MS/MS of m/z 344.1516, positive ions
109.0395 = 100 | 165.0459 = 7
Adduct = [M+H]+
Formula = C17H18FN5O2
Smiles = C1CN(c2nc3c(F)cccc3o2)CCC1NC(=O)c1cnn(C)c1
Instrument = Orbitrap ID-X
Collision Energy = 60% (normalized)
